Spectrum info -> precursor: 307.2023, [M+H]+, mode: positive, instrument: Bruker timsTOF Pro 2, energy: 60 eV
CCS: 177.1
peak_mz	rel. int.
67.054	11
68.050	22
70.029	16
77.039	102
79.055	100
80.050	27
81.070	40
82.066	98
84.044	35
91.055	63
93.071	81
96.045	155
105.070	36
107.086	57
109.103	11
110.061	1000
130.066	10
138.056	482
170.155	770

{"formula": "C17H26N2O3", "groups": "amide, alcohol, piperidine", "smiles": "Cc1cc(CCC(=O)N2CCC3(CCC(O)CC3)CC2)no1"}
